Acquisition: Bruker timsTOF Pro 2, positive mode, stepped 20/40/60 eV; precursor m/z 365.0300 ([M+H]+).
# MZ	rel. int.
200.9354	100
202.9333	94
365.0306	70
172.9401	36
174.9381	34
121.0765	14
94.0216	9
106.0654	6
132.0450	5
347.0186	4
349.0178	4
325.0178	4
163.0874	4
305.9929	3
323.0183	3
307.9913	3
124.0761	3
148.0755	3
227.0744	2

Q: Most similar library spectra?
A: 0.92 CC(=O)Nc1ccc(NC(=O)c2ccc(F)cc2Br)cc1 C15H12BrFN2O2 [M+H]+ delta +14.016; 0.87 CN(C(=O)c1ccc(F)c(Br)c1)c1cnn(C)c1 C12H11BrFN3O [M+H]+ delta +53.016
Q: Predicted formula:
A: C16H14BrFN2O2
Q: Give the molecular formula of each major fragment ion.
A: 200.9354 C7H3BrFO+; 172.9401 C6H3BrF+; 121.0765 C7H9N2+; 106.0654 C7H8N+; 94.0216 C6H3F+
Q: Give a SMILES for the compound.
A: CC(=O)Nc1ccc(NC(=O)c2ccc(F)cc2Br)cc1C
